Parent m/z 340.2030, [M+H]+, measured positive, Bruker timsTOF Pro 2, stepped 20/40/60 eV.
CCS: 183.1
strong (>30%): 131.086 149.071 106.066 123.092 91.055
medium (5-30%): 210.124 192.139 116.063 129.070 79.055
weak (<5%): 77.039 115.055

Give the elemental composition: C20H25N3O2. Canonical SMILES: Cc1cccnc1CNC(=O)N(CCO)C1CCCc2ccccc21.
